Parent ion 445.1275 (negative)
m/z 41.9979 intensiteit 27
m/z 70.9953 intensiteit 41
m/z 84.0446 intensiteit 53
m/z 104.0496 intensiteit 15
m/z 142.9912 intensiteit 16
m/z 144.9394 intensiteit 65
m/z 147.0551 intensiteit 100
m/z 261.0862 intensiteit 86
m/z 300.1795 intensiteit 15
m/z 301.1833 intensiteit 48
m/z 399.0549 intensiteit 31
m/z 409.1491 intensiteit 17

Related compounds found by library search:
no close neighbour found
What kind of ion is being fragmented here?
[M+Cl]-
Formula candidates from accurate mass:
C21H22N4O5 (-2.2 ppm), C14H27F5N4S2 (-4.0 ppm), C13H30Cl2F2N6S (-4.1 ppm); 78 CHNOPSFCl formulas within 5 ppm
State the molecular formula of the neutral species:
C21H22N4O5
Which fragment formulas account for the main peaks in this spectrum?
261.0862 C13H13N2O4-, 147.0551 C8H7N2O-, 84.0446 C4H6NO-
What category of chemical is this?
Amino acids, peptides, and analogues
Please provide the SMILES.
O=C(CCCNC(=O)N1CC(=O)Nc2ccccc21)NCc1ccc2c(c1)OCO2
Instrument:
Orbitrap ID-X
CE:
merged NCE 15/20/60
